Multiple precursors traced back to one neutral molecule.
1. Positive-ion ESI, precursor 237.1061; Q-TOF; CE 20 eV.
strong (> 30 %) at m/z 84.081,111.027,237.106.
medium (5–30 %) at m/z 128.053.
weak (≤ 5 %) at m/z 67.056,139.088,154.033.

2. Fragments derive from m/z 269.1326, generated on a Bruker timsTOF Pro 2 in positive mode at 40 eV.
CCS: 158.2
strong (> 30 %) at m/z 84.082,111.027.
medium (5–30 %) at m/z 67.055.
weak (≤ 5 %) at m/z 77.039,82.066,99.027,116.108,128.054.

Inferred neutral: 268.1250 from 237.1061 as [M+H-CH3OH]+, 268.1253 from 269.1326 as [M+H]+
FORMULA	C13H20N2O2S
FRAGMENTS	from the [M+H]+ precursor, 111.027 C6H7S+; 84.082 C5H10N+; 67.055 C5H7+
SMILES	COC1(CNC(=O)NCCc2ccsc2)CCC1
